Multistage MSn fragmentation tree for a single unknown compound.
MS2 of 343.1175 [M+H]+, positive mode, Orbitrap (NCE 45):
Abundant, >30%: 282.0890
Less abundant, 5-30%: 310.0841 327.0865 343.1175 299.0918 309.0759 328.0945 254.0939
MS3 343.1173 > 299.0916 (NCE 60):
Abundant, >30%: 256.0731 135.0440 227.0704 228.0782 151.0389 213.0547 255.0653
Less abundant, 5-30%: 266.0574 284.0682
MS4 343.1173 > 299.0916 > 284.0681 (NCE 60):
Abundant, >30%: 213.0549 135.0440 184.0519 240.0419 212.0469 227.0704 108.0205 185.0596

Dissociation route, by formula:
C19H19O6+ -(C2H4O)-> C17H15O5+ -(CH3)-> C16H12O5+
formula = C19H18O6
class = Phenylpropanoids and polyketides > Flavonoids
np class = Shikimates and Phenylpropanoids / Flavonoids / Flavonols
smiles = COc1ccc(-c2oc3cc(OC)cc(OC)c3c(=O)c2OC)cc1
name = Tetramethylkaempferol
main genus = Kaempferia
